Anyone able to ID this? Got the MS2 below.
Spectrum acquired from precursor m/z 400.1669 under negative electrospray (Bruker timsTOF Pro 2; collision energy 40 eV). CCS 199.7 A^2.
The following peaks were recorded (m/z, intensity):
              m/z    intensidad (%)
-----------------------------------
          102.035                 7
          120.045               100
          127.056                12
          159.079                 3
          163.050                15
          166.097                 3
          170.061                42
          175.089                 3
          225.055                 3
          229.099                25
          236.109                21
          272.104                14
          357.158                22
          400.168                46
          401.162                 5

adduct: [M-H]-
formula: C24H23N3O3
smiles: NC(=O)c1ccc(C(=O)N2CCCC(NC(=O)c3ccc4ccccc4c3)C2)cc1
